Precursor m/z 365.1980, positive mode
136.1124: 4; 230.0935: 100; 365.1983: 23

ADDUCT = [M+H]+
NEUTRAL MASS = 364.1899
CANDIDATE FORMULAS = C15H30Cl2N6 (-0.5 ppm), C13H26ClFN8O (+1.4 ppm), C21H24N4O2 (+2.2 ppm), C13H28F4N4OS (-3.5 ppm); 49 CHNOPSFCl formulas within 10 ppm
FORMULA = C21H24N4O2
PRECURSOR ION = C21H25N4O2+
FRAGMENTS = 230.0935 C12H12N3O2+; 136.1124 C9H14N+
NAME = N-{2-[ethyl(2-methylphenyl)amino]ethyl}-4-(5-methyl-1,3,4-oxadiazol-2-yl)benzamide
SMILES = CCN(CCNC(=O)c1ccc(-c2nnc(C)o2)cc1)c1ccccc1C
INSTRUMENT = Bruker timsTOF Pro 2
COLLISION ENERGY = 20 eV
CCS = 196.6
